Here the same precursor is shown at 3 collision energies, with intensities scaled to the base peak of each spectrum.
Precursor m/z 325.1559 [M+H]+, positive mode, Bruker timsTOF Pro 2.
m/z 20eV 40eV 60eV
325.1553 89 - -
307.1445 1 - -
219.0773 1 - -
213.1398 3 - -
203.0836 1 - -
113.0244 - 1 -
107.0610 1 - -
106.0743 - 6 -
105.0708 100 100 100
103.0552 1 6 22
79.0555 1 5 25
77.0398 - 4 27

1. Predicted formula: C19H20N2O3
2. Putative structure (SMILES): Cc1cccc(CN(Cc2ccccn2)C(=O)C2CC2C(=O)O)c1
